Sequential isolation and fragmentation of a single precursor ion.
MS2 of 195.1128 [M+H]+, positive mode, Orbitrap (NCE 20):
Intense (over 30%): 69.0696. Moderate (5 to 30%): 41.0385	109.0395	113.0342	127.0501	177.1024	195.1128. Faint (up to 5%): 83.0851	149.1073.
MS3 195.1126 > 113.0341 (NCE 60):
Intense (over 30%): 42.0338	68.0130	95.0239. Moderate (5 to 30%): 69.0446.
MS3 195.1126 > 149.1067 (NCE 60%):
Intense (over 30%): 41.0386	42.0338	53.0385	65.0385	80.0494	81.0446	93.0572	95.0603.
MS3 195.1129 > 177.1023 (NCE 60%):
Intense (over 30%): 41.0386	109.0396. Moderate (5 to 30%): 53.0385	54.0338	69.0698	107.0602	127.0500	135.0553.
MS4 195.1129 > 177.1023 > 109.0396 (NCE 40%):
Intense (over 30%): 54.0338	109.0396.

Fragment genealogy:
C10H15N2O2+ -(C6H10)-> C4H5N2O2+
C10H15N2O2+ -(CH2O2)-> C9H13N2+
C10H15N2O2+ -(H2O)-> C10H13N2O+ -(C5H8)-> C5H5N2O+
formula: C10H14N2O2
smiles: Cc1cc(C(=O)O)nn1C(C)C1CC1
name: 1-(1-cyclopropylethyl)-5-methyl-1H-pyrazole-3-carboxylic acid
